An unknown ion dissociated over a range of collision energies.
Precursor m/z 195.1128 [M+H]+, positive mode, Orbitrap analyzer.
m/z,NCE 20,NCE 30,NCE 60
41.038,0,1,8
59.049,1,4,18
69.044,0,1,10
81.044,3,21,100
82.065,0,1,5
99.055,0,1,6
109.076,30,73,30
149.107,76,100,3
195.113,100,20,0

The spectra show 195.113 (C10H15N2O2+) as the strongest signal at low energy, with 81.044 (C4H5N2+) taking its place at high energy.
FORMULA: C10H14N2O2
SMILES: CC(C)(C(=O)O)n1ccc(C2CC2)n1
